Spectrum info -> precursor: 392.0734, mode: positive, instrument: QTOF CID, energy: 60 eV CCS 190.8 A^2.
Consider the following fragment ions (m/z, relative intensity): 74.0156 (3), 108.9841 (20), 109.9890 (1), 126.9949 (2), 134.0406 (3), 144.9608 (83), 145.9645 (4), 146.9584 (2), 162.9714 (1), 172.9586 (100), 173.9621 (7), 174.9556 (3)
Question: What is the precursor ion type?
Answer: [M+H]+
Question: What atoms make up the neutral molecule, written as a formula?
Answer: C19H16Cl2FN3O
Question: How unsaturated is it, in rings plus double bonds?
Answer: 12
Question: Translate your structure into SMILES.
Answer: N#Cc1ccc(F)cc1CN1CCN(C(=O)c2cccc(Cl)c2Cl)CC1
